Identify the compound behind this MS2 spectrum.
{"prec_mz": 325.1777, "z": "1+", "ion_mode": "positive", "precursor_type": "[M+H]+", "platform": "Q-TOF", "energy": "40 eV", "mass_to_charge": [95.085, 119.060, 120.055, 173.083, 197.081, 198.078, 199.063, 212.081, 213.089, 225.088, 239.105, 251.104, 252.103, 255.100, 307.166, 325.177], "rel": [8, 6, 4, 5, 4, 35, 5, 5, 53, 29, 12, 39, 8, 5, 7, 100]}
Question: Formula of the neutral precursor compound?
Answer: C17H20N6O
Question: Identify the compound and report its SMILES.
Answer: CC1(C)CCC(CNc2ccc3nnc(-c4cccnc4)n3n2)O1
